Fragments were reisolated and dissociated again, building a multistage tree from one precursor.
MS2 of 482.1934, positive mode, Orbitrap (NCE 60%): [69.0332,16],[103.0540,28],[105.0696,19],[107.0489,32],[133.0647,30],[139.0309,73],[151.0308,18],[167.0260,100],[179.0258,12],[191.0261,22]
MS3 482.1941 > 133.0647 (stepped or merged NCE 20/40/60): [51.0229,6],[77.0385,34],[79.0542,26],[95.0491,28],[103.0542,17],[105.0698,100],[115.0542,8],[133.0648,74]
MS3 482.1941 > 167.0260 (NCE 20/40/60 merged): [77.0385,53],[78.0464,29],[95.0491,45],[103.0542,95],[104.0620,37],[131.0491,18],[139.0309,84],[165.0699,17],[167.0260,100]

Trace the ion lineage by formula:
C24H33ClNO7+ -(C15H24ClNO6)-> C9H9O+
C24H33ClNO7+ -(C15H25NO6)-> C9H8ClO+
1. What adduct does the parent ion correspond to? [M+NH4]+
2. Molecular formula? C24H29ClO7
3. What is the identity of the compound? Bexagliflozin
4. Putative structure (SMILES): C1CC1OCCOc1ccc(Cc2cc(C3OC(CO)C(O)C(O)C3O)ccc2Cl)cc1
